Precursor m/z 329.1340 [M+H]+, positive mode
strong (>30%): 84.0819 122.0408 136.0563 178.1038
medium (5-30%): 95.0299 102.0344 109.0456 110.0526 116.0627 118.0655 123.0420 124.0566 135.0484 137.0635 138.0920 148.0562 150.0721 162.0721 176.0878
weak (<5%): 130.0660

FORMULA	C15H21FN2O3S
FRAGMENTS	178.1038 C11H13FN+; 136.0563 C8H7FN+; 122.0408 C7H5FN+; 95.0299 C6H4F+; 84.0819 C5H10N+
SMILES	CS(=O)(=O)CCC(=O)NC1CCCN(c2ccccc2F)C1
INSTRUMENT	Bruker timsTOF Pro 2
COLLISION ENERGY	60 eV
CCS	172.7
